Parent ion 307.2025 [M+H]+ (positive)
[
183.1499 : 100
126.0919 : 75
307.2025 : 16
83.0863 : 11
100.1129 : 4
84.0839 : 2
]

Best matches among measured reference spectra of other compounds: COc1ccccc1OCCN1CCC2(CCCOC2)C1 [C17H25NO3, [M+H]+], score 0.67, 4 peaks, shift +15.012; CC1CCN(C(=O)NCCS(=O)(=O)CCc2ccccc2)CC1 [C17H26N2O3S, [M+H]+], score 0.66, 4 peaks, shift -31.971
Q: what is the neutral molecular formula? C17H26N2O3
Proposed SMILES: C(C)(CNC(=O)N1C(C)CCC1C)Oc1cccc(OC)c1
Instrument: Bruker timsTOF Pro 2
Collision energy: 20 eV
CCS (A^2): 178.5
